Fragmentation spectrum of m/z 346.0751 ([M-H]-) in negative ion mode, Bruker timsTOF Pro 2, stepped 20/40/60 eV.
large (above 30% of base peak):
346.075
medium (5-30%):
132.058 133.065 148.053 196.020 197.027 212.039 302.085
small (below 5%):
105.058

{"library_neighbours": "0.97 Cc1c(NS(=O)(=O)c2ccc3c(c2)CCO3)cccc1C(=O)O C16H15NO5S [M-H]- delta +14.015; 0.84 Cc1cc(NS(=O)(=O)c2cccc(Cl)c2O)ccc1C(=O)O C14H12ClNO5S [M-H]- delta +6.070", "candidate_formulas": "C17H17NO5S (-1.1 ppm), C21H17NS2 (+6.2 ppm), C16H9F4N5 (+8.6 ppm); 87 CHNOPSFCl formulas within 10 ppm", "formula": "C17H17NO5S", "fragments": "302.085 C16H16NO3S-, 212.039 C9H10NO3S-, 197.027 C9H9O3S-, 133.065 C9H9O-, 132.058 C9H8O-", "rdbe": "10", "groups": "carboxylic acid, aniline nitrogen, sulfonamide, benzene ring", "smiles": "Cc1c(NS(=O)(=O)c2ccc3c(c2)CC(C)O3)cccc1C(=O)O"}
